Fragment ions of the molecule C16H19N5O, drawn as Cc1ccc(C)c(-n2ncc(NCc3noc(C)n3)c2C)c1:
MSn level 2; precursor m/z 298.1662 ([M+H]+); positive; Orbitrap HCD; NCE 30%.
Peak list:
strong (>30%): 214.134 [C13H16N3+]
medium (5-30%): 146.096 185.107 [C12H13N2+] 298.166 [C16H20N5O+] 197.107 [C13H13N2+] 201.126 [C12H15N3+]
weak (<5%): 158.096 135.066 239.129 126.066 187.123 [C12H15N2+] 93.044 [C5H5N2+] 108.055 [C5H6N3+] 212.118 [C13H14N3+] 173.107 [C11H13N2+] 183.091 [C12H11N2+]
